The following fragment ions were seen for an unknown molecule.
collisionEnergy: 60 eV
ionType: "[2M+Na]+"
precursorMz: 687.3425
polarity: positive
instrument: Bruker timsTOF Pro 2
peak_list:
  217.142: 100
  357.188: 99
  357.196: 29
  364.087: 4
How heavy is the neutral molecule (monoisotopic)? 332.1761. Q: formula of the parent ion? C32H42F2N12NaO2+. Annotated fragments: 217.142 C10H18N4Na+. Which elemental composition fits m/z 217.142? C10H18N4Na+. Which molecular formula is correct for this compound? C16H21FN6O. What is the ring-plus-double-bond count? 9. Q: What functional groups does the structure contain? tertiary amine, urea, pyridine, piperazine, imidazole, aryl fluoride. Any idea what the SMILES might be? CCN1CCN(C(=O)Nc2ccncc2F)CC1c1nccn1C.
